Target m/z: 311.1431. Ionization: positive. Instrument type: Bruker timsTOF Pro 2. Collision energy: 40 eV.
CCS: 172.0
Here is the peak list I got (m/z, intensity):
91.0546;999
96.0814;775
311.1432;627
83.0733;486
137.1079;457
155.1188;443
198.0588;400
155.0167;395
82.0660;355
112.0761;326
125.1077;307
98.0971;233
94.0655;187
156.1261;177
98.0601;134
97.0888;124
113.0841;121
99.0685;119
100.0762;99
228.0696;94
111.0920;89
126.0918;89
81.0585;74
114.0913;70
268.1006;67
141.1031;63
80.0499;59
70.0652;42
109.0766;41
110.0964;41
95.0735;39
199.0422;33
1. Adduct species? [M+H]+
2. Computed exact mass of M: 310.1351
3. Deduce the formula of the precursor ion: C15H23N2O3S+
4. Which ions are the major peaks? 96.0814 C6H10N+; 91.0546 C7H7+; 83.0733 C5H9N+
5. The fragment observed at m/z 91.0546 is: C7H7+
6. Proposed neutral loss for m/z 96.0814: C9H13NO3S
7. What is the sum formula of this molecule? C15H22N2O3S
8. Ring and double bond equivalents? 6
9. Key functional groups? tertiary amine; sulfonamide; benzene ring; piperidine; morpholine
10. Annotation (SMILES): Cc1ccccc1S(=O)(=O)N1CCOC2CCN(C)CC21
